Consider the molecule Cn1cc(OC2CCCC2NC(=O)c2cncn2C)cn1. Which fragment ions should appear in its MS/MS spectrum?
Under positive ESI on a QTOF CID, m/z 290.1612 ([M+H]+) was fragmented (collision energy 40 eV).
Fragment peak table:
high: m/z 109.0767	109.0403	82.0529
mid: m/z 192.1140	164.1190	138.1153	137.1081	126.0671	125.0592	122.0843	99.0558	96.0689	83.0601	81.0448
low: m/z 149.1074	124.0519	121.0768	107.0607	95.0487	94.0406
CCS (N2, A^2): 170.9
